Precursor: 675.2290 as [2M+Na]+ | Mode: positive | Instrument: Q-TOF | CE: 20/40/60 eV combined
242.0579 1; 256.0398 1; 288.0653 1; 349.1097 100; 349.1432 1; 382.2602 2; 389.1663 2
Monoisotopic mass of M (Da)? 326.1201
State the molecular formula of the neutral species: C17H18N4OS
Contained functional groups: amide; benzene ring; pyrazole; thiazole
Annotated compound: N-{[4-(1-ethyl-1H-pyrazol-4-yl)-1,3-thiazol-2-yl]methyl}-N-methylbenzamide
Predicted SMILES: c1(C(=O)N(C)Cc2nc(-c3cnn(CC)c3)cs2)ccccc1
